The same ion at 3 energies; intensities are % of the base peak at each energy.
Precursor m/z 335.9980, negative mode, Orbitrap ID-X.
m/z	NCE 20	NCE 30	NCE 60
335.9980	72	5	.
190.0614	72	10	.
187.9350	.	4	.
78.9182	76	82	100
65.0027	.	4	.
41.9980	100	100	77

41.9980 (CNO-) is most intense at low collision energy but is overtaken by 78.9182 (Br-) at high collision energy.
adduct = [M-H]-
fragments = 190.0614 C9H8N3O2-, 78.9182 Br-, 41.9980 CNO-
formula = C13H12BrN3O3
smiles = O=C(NCCNC(=O)c1ccc(Br)o1)c1cccnc1
